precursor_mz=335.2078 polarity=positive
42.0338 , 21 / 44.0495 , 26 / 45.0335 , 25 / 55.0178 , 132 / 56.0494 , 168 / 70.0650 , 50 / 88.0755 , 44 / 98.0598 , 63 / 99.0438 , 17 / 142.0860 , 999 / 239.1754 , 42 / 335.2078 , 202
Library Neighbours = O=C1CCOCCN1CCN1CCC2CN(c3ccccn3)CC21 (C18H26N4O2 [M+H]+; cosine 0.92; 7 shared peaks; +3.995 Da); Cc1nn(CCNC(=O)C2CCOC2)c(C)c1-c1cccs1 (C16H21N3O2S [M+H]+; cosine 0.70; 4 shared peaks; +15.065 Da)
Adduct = [M+H]+
Candidate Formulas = C17H26N4O3 (+0.1 ppm), C17H34O2S2 (+1.5 ppm), C10H26N10OS (-2.0 ppm), C10H23FN10O2 (+4.7 ppm), C15H31N2O4P (-4.8 ppm); 11 CHNOPSFCl formulas within 5 ppm
Formula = C17H26N4O3
Fragments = 142.0860 C7H12NO2+; 56.0494 C3H6N+; 55.0178 C3H3O+
Smiles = O=C1CCOCCN1CCN1CCCC(COc2ncccn2)C1
Instrument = Orbitrap ID-X, MSn scans merged into one pseudo-MS2
Collision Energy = NCE 20/30/40/60 merged
